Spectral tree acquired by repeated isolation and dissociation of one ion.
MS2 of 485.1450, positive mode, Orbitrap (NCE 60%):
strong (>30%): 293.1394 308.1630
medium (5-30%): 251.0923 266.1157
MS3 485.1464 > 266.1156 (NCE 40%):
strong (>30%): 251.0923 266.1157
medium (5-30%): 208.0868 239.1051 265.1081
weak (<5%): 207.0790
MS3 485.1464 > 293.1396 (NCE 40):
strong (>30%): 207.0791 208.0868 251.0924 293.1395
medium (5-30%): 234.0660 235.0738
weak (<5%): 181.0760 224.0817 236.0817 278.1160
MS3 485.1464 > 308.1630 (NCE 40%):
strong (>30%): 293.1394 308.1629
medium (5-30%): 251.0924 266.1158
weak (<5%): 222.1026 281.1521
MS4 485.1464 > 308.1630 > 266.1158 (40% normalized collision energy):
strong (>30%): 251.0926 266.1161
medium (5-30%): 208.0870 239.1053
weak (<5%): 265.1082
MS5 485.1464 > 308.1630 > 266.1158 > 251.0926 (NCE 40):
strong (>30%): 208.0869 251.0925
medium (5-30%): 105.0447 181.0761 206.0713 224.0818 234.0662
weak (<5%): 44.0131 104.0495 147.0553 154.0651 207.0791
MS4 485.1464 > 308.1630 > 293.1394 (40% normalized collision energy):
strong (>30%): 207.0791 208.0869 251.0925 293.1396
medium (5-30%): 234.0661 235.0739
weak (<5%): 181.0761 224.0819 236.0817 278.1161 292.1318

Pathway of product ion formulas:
C24H23F2N4O3S+ -(C9H9F2O2S)-> C15H14N4O+
C24H23F2N4O3S+ -(C7H6F2O2S)-> C17H17N4O+
{"adduct": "[M+H]+", "formula": "C24H22F2N4O3S", "class": "Organoheterocyclic compounds > Benzimidazoles > Phenylbenzimidazoles", "smiles": "N(C(=O)c1ccc(-c2nc3cc(NS(=O)(=O)c4cc(F)cc(F)c4)ccc3n2C)cc1)C(C)C", "name": "4-[5-(3,5-DIFLUOROBENZENESULFONAMIDO)-1-METHYL-1H-1,3-BENZODIAZOL-2-YL]-N-(PROPAN-2-YL)BENZAMIDE"}
